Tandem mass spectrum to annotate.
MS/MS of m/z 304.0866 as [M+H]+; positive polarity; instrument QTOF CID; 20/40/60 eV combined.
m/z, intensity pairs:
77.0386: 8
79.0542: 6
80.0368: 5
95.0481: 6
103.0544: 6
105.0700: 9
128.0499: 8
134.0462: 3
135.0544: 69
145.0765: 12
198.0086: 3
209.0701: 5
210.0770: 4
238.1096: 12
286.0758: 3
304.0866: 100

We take [M+H]+, so the intact neutral weighs 304.0866 - 1.0073 = 303.0793 Da.
My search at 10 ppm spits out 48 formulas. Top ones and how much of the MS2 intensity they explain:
C13H13N5O2S +1.1 ppm, 97%
C10H14FN5O3S -2.7 ppm, 95%
C10H11F2N5O4 +4.7 ppm, 82%
Since C13H13N5O2S explains more fragment intensity than any rival, it was chosen (+1.1 ppm, RDBE 10).
Consistent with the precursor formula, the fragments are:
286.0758 C13H12N5OS+, loss of water (H2O)
198.0086 C5H4N5O2S+, loss of C8H10
105.0700 C8H9+, loss of C5H5N5O2S
103.0544 C8H7+, loss of C5H7N5O2S
79.0542 C6H7+, loss of C7H7N5O2S
77.0386 C6H5+, loss of C7H9N5O2S; phenyl
Fragment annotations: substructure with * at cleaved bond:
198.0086 *S(=O)(=O)Nc1nc2ncccn2n1
105.0700 *c1ccc(CC)cc1
103.0544 *c1ccc(CC)cc1
79.0542 *c1ccc(*)cc1
The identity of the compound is CCc1ccc(S(=O)(=O)Nc2nc3ncccn3n2)cc1, formula C13H13N5O2S.
